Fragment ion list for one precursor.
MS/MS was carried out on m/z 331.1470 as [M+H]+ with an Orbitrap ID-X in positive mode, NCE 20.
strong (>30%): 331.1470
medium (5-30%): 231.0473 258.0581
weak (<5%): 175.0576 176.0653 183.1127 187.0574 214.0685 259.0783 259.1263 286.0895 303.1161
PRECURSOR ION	C18H23N2O2S+
NEUTRAL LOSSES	C2H7N (dimethylamine or ethylamine) to 286.0895
FORMULA	C18H22N2O2S
RDBE	9
SMILES	CCOC(=O)C(C#N)(CCN(C)C)c1csc2ccc(C)cc12
